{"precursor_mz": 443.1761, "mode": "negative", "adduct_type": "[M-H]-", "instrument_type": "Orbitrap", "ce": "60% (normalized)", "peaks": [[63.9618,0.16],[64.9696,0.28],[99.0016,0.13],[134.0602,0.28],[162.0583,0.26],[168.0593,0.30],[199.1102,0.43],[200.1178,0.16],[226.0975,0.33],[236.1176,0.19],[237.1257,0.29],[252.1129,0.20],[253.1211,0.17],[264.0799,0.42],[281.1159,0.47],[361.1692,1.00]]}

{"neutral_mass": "444.1831", "precursor_ion": "C22H27N4O4S-", "fragments": "361.1692 C18H25N4O2S-; 226.0975 C13H12N3O-; 64.9696 HO2S-", "formula": "C22H28N4O4S", "rdbe": "11", "groups": "lactam, sulfonamide, benzene ring, pyrazole", "smiles": "CCc1nn2c(c1-c1ccc(C)c(S(=O)(=O)N3CCCCCC3)c1)NC(=O)CCC2=O", "name": "3-[3-(AZEPANE-1-SULFONYL)-4-METHYLPHENYL]-2-ETHYL-4H,5H,6H,7H,8H-PYRAZOLO[1,5-A][1,3]DIAZEPINE-5,8-DIONE"}
